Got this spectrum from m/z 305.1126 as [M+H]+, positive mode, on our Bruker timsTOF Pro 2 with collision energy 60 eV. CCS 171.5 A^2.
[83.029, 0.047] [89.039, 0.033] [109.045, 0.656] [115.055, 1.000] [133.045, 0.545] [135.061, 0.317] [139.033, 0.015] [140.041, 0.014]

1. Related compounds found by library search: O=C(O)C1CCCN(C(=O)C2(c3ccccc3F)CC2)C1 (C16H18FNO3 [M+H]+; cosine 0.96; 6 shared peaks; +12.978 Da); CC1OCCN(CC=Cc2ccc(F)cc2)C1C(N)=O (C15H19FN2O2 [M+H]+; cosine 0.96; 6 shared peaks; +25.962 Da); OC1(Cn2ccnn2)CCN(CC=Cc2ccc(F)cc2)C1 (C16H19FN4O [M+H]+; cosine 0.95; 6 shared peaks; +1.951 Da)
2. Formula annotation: C16H17FN2OS
3. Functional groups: amide; benzene ring; thiazole; aryl fluoride
4. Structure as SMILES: CC(C)c1csc(NC(=O)C2(c3ccc(F)cc3)CC2)n1
5. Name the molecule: 1-(4-fluorophenyl)-N-[4-(propan-2-yl)-1,3-thiazol-2-yl]cyclopropane-1-carboxamide
